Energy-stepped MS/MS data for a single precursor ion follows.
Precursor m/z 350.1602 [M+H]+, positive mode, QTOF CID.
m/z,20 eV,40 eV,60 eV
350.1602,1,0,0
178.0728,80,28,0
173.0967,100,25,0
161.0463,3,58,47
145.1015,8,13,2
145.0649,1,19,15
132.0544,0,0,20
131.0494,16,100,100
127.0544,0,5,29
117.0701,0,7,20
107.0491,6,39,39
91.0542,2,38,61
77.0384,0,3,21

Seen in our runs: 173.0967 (C12H13O+) tops the low-energy scan, 131.0494 (C9H7O+) tops the high-energy scan.
- Which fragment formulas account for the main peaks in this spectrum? 178.0728 C7H8N5O+, 173.0967 C12H13O+, 161.0463 C7H5N4O+, 145.1015 C11H13+, 145.0649 C10H9O+, 131.0494 C9H7O+, 127.0544 C10H7+, 117.0701 C9H9+
- MolecularFormula: C19H19N5O2
- Structure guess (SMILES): O=C(NC1CC2(CCC2)Oc2ccccc21)c1nc2nccc(C)n2n1
